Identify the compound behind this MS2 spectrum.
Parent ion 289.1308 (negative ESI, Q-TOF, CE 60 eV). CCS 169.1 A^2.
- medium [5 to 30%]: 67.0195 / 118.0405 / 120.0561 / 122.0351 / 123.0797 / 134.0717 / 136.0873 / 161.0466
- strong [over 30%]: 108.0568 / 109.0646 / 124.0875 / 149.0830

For [M-H]- the neutral molecule weighs 289.1308 + 1.0073 = 290.1381.
Formula: C14H18N4O3, +0.6 ppm, RDBE 8 (one of 20 candidates at 10 ppm).
Breaking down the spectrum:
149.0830 C7H9N4-, loss of C7H8O3
124.0875 C6H10N3-, loss of C8H7NO3
120.0561 C6H6N3-, loss of C8H11NO3
108.0568 C5H6N3-, loss of C9H11NO3
67.0195 C4H3O-, loss of C10H14N4O2
The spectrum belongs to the C14H18N4O3 compound CC(C)c1n[nH]c(C2CN(C(=O)c3ccco3)CCO2)n1.
